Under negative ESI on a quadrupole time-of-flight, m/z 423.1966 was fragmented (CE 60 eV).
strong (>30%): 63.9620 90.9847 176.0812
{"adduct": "[M+HCOO]-", "formula": "C20H30N2O3S", "groups": "sulfone, urea, benzene ring", "name": "7,7-dimethyl-1,1-dioxo-N-[(2-phenylcyclopentyl)methyl]-1lambda6,4-thiazepane-4-carboxamide", "smiles": "CC1(C)CCN(C(=O)NCC2CCCC2c2ccccc2)CCS1(=O)=O"}
